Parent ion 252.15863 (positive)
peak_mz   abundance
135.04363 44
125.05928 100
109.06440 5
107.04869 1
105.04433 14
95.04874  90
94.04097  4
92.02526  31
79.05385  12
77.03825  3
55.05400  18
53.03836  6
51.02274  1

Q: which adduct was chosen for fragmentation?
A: [M+H]+
Q: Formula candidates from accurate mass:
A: C12H23F2NS (-2.3 ppm), C7H18FN7O2 (+3.0 ppm), C14H21NO3 (-3.1 ppm); 5 CHNOPSFCl formulas within 5 ppm
Q: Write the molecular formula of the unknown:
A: C14H21NO3
Q: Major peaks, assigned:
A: 135.04363 C8H7O2+; 125.05928 C7H9O2+; 95.04874 C6H7O+
Q: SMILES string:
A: COc1cccc(C(=O)NC(CO)CC(C)C)c1
Q: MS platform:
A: Orbitrap ID-X
Q: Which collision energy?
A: NCE 60
